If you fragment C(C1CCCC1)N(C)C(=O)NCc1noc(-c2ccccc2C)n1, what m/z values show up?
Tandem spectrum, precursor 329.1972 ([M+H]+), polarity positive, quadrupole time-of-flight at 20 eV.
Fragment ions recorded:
83.0864 100
114.1287 19
119.0502 9
140.1080 86
216.0776 42
329.1980 78
